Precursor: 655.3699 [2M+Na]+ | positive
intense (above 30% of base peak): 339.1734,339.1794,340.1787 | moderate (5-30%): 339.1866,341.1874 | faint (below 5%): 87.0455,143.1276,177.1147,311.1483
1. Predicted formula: C17H24N4O2
2. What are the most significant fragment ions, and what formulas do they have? 339.1794 C17H24N4NaO2+; 87.0455 C4H7O2+
3. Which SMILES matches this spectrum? Cc1cc2nc(C)c(CCC(=O)NCC(O)C3CC3)c(C)n2n1
4. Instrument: Bruker timsTOF Pro 2
5. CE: 40 eV
6. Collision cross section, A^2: 238.5
